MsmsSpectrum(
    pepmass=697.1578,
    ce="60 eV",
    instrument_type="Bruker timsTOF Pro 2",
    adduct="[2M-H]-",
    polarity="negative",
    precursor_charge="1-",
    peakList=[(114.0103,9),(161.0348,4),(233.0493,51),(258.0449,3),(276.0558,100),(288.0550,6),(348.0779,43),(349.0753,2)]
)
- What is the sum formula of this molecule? C16H16ClN3O4
- Write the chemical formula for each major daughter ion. 288.0550 C14H11ClN3O2-; 114.0103 C5H5ClN-
- Any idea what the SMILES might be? Cn1cc(Cl)cc1C(=O)Nc1ccc(C(=O)NCCC(=O)O)cc1
